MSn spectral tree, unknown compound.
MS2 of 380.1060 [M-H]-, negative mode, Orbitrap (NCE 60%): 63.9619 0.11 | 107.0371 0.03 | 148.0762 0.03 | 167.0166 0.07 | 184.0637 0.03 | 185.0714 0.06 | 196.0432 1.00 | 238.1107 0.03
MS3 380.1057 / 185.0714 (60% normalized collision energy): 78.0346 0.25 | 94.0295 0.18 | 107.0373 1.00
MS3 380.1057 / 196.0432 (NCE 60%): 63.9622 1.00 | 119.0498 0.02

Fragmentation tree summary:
C20H18N3O3S-, minus C9H9NO2S gives C11H9N2O-
C20H18N3O3S-, minus C11H8N2O gives C9H10NO2S-
{"formula": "C20H19N3O3S", "smiles": "c1cc(NS(=O)(=O)c2ccc3c(c2)CNCC3)ccc1Oc1cccnc1"}
